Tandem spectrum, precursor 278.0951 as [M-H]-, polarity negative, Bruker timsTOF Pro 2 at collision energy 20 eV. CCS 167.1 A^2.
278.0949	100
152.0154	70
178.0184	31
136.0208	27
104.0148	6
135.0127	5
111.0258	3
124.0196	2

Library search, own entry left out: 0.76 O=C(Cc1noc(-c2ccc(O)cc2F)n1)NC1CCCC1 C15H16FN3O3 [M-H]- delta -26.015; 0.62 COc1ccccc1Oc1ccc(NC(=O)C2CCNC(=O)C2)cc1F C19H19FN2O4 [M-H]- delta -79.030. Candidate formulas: C13H14FN3O3 (+1.6 ppm), C11H19FNO4P (-4.3 ppm), C7H15FN7O2P (+5.3 ppm); 25 CHNOPSFCl formulas within 10 ppm. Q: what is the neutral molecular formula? C13H14FN3O3. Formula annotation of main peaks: 178.0184 C8H3FN2O2-. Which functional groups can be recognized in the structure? amide, phenol, benzene ring, aryl fluoride. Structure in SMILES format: CC(=O)NC(C)(C)c1noc(-c2ccc(O)cc2F)n1.
